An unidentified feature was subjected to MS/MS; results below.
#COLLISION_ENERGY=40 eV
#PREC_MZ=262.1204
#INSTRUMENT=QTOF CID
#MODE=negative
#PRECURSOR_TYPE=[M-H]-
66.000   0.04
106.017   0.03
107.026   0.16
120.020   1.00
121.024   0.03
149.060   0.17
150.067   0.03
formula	C13H17N3O3
groups	carboxylic acid, amide
smiles	CCN(C(=O)c1cnc(C(=O)O)cn1)C1CCCC1
name	5-[cyclopentyl(ethyl)carbamoyl]pyrazine-2-carboxylic acid
